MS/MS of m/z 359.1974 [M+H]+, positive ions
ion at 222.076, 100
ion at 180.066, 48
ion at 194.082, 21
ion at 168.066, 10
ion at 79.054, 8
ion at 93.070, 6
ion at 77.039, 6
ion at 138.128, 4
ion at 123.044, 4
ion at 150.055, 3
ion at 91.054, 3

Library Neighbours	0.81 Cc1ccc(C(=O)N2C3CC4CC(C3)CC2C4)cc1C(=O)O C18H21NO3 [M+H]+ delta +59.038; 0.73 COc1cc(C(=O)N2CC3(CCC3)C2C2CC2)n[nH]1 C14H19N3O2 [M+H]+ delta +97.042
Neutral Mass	358.1893
Formula	C20H26N2O4
Fragments	222.076 C11H12NO4+; 194.082 C10H12NO3+; 180.066 C9H10NO3+
Smiles	O=C1C2C3CCC(O3)C2C(=O)N1CCC(=O)N1CC(C2CC2)C1C1CC1
Instrument	Bruker timsTOF Pro 2
Collision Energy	40 eV
Ccs	187.1
